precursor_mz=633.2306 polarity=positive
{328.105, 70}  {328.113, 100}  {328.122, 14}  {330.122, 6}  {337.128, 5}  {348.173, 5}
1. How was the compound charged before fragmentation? [2M+Na]+
2. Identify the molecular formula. C15H19N3O2S
3. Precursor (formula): C30H38N6NaO4S2+
4. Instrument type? Bruker timsTOF Pro 2
5. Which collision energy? 40 eV
6. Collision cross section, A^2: 242.7
